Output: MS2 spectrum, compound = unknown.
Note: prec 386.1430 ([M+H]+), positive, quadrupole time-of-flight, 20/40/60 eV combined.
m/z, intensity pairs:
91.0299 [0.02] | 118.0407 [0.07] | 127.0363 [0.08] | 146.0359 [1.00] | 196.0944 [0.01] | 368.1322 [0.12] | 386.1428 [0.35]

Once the [M+H]+ adduct is accounted for, M = 386.1430 - 1.0073 = 385.1357 Da.
Elemental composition C19H17F2N5O2 (+1.8 ppm, RDBE 13), picked from 111 formulas within 10 ppm.
Fragment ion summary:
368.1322 C19H16F2N5O+, loss of water (H2O)
127.0363 C7H5F2+, loss of C12H13N5O2
Bond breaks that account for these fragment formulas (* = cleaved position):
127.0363 *Cc1ccc(F)cc1F
Note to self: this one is O=C(NC1CCCN(Cc2ccc(F)cc2F)C1=O)c1cnn2cccnc12, C19H17F2N5O2.
Other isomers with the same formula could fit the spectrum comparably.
